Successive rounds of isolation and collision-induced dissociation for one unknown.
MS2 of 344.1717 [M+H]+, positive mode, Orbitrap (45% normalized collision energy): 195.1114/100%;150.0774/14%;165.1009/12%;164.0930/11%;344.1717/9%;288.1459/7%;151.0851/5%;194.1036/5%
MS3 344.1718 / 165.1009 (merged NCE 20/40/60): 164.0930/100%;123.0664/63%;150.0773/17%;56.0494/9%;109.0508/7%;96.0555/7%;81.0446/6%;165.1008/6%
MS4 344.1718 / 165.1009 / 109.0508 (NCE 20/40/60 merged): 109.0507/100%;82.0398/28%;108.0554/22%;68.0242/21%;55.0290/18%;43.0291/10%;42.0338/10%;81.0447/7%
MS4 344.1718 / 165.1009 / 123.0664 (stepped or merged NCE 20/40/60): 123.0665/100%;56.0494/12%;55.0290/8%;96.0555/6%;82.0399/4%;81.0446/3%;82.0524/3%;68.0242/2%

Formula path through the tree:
C17H22N5O3+, minus C10H11O3 gives C7H11N5+, minus C3H6N gives C4H5N4+
C17H22N5O3+, minus C10H11O3 gives C7H11N5+, minus C2H4N gives C5H7N4+
formula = C17H21N5O3
name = 1-(4-{[4-amino-6-(morpholin-4-yl)-1,3,5-triazin-2-yl]methoxy}phenyl)propan-1-one
smiles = CCC(=O)c1ccc(OCc2nc(N)nc(N3CCOCC3)n2)cc1
